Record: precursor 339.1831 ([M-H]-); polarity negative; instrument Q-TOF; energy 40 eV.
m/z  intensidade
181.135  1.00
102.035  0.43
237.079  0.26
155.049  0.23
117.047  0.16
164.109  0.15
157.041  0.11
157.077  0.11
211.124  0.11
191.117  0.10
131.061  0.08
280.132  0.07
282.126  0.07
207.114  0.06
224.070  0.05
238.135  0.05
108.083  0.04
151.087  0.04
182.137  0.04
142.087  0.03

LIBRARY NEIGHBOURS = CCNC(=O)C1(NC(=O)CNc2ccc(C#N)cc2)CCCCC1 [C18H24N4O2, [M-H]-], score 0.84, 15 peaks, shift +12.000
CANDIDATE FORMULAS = C19H24N4O2 (+1.3 ppm), C16H28ClF3N2 (+3.1 ppm), C14H24F4N4O (+5.2 ppm), C19H29FO2S (+9.3 ppm), C14H22F2N8 (-9.3 ppm); 38 CHNOPSFCl formulas within 10 ppm
FORMULA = C19H24N4O2
FRAGMENTS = 237.079 C13H9N4O-; 181.135 C10H17N2O-; 164.109 C10H14NO-; 117.047 C7H5N2-; 102.035 C7H4N-
SMILES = C=CCNC(=O)C1(NC(=O)CNc2ccc(C#N)cc2)CCCCC1
